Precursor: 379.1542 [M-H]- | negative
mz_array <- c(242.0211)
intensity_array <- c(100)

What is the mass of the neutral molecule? 380.1624
Possible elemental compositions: C23H24O5 (-2.4 ppm), C12H26ClN8O2P (+2.6 ppm), C16H24N6O3S (-4.2 ppm); 53 CHNOPSFCl formulas within 5 ppm
Neutral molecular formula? C23H24O5
Product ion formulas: 242.0211 C13H6O5-
Metabolite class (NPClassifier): Shikimates and Phenylpropanoids; Xanthones; Plant xanthones
Moieties: phenol, benzene ring, prenyl
Molecular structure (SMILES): CC(C)=CCCC(C)=CCOc1ccc2oc3cc(O)cc(O)c3c(=O)c2c1
Title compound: 7-[(2E)-3,7-dimethylocta-2,6-dienoxy]-1,3-dihydroxyxanthen-9-one
Producer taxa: Cratoxylum cochinchinense
Instrument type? Orbitrap ID-X
Energy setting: NCE 30%
